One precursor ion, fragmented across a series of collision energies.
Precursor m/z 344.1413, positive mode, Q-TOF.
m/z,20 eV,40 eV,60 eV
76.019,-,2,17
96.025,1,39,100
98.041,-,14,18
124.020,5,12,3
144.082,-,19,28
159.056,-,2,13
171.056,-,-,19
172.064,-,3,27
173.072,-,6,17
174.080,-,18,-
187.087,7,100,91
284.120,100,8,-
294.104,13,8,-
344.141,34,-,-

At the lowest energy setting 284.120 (C16H15FN3O+) is the base peak; at the highest, 96.025 (C5H3FN+) is.
Which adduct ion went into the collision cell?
[M+H]+
Peak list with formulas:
294.104 C17H13FN3O+; 284.120 C16H15FN3O+; 124.020 C6H3FNO+; 98.041 C5H5FN+; 96.025 C5H3FN+
Assigned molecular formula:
C18H18FN3O3
Annotated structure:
C(OC)C(=O)N1CCCc2ccc(NC(=O)c3ncccc3F)cc21
Substance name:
3-fluoro-N-[1-(2-methoxyacetyl)-1,2,3,4-tetrahydroquinolin-7-yl]pyridine-2-carboxamide
